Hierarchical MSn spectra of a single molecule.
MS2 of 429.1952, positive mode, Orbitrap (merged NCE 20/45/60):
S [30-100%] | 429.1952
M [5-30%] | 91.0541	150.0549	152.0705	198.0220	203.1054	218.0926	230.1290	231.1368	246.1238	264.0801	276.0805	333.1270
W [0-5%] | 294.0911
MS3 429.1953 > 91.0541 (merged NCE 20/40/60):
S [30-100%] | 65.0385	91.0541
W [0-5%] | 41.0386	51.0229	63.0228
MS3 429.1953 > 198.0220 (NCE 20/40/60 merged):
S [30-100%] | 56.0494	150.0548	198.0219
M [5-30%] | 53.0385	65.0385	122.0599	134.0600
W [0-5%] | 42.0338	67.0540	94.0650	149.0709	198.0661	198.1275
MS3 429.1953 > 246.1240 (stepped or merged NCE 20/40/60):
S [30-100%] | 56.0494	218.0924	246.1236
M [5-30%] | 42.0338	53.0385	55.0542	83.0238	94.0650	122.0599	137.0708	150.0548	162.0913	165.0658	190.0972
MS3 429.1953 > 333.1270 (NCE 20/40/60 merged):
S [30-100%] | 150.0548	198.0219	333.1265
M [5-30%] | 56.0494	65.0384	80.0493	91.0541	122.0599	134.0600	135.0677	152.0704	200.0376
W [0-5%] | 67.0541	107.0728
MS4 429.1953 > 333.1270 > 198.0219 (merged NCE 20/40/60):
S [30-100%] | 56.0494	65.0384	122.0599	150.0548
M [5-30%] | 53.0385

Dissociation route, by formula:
C22H29N4O3S+ -(C15H22N4O3S)-> C7H7+
1. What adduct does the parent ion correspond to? [M+H]+
2. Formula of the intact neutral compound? C22H28N4O3S
3. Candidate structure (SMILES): CCN(Cc1ccccc1)S(=O)(=O)c1c(C)c(-c2nnc(C3CCC3)o2)n(C)c1C
